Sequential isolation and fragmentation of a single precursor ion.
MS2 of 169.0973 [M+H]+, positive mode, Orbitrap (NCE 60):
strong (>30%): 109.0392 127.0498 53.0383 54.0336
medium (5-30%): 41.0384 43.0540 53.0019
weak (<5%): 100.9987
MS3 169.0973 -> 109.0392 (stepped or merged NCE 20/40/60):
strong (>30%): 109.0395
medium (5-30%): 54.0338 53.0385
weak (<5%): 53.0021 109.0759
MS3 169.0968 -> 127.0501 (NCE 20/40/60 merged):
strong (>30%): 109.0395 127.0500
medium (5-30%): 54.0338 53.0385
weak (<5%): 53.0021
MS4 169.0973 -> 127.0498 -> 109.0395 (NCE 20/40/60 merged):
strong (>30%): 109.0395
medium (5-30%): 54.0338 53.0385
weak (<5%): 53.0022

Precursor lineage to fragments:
C8H13N2O2+ -(C3H8O)-> C5H5N2O+
C8H13N2O2+ -(C3H6)-> C5H7N2O2+ -(H2O)-> C5H5N2O+
{"formula": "C8H12N2O2", "smiles": "Cc1cc(C(=O)O)nn1C(C)C"}
